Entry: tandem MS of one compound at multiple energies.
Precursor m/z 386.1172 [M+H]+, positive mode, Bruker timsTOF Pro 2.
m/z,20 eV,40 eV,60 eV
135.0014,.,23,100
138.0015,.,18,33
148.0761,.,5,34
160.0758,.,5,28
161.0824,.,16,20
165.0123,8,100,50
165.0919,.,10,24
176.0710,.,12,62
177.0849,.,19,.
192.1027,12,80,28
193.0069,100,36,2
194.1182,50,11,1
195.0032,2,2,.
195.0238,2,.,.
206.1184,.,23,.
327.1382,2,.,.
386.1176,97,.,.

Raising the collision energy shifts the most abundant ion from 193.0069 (C8H5N2O2S+) to 135.0014 (C6H3N2S+).
{"fragments": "206.1184 C12H16NO2+; 194.1182 C11H16NO2+; 193.0069 C8H5N2O2S+; 192.1027 C11H14NO2+; 176.0710 C10H10NO2+; 165.0919 C10H13O2+; 165.0123 C7H5N2OS+; 160.0758 C10H10NO+", "formula": "C19H19N3O4S", "smiles": "COc1cc2c(cc1OC)CN(C(=O)Cn1cnc3sccc3c1=O)CC2", "name": "3-[2-(6,7-dimethoxy-1,2,3,4-tetrahydroisoquinolin-2-yl)-2-oxoethyl]-3H,4H-thieno[2,3-d]pyrimidin-4-one"}
